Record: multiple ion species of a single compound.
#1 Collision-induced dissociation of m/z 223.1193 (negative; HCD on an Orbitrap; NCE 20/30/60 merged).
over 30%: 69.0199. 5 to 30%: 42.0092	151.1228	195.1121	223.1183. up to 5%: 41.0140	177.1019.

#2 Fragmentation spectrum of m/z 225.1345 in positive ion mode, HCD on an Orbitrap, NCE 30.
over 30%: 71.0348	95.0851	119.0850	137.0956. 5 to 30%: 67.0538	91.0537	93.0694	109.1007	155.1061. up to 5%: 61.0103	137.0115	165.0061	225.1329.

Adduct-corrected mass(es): 224.1266 from 223.1193 as [M-H]-, 224.1272 from 225.1345 as [M+H]+.
1. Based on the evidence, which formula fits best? C10H16N4O2
2. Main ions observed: from the [M+H]+ precursor, 137.0956 C9H13O+, 119.0850 C9H11+, 109.1007 C8H13+, 95.0851 C7H11+, 71.0348 CH3N4+
3. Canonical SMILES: O=C(O)CC1(Cn2cnnn2)CCCCC1
